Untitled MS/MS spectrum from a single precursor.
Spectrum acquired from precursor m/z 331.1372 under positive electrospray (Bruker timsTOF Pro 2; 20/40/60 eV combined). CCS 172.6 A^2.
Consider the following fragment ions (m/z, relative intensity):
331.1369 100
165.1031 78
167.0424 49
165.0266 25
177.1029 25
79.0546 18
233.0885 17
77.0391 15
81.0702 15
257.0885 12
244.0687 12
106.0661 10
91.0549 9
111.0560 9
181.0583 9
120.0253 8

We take [M+H]+, so the intact neutral weighs 331.1372 - 1.0073 = 330.1299 Da.
57 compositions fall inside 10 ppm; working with C17H16F2N4O (+2.1 ppm; RDBE 11).
Peak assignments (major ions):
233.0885 C13H11F2N2+, loss of C4H6N2O
177.1029 C10H13N2O+, loss of C7H4F2N2
167.0424 C8H5F2N2+, loss of C9H12N2O
165.1031 C9H13N2O+, loss of C8H4F2N2
165.0266 C8H3F2N2+, loss of C9H14N2O
79.0546 C6H7+, loss of C11H10F2N4O
77.0391 C6H5+, loss of C11H12F2N4O; phenyl
Rough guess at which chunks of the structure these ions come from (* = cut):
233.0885 *CC1(*)CCN(c2c(F)cc(C#N)cc2F)CC1
177.1029 *CCC1(CC*)CC1c1nnc(C)o1
These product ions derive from n1nc(C2CC23CCN(c2c(F)cc(C#N)cc2F)CC3)oc1C, molecular formula C17H16F2N4O.
